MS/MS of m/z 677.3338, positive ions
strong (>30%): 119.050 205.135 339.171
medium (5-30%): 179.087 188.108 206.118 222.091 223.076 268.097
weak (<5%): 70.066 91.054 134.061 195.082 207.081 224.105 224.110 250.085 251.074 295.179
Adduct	[2M+H]+
Formula	C20H22N2O3
Diagnostic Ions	91.054 = benzyl/tropylium; 70.066 = pyrrolinium (proline/pyrrolidine immonium)
Groups	carboxylic acid; amide; tertiary amine; benzene ring; pyrrolidine
Smiles	N1(Cc2cccc(C(=O)NC(C(=O)O)c3ccccc3)c2)CCCC1
Name	(2S)-2-phenyl-2-({3-[(pyrrolidin-1-yl)methyl]phenyl}formamido)acetic acid
Instrument	Bruker timsTOF Pro 2
Collision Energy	60 eV
Ccs	251.5
